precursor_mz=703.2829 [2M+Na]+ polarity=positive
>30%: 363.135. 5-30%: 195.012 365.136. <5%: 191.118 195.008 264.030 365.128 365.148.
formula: C16H24N2O4S
fragments: 264.030 C10H11NNaO4S+
rdbe: 6
smiles: CC1CCCCN1C(=O)NCCOc1ccc(S(C)(=O)=O)cc1
instrument: Bruker timsTOF Pro 2
collision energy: 20/40/60 eV combined
ccs: 245.1
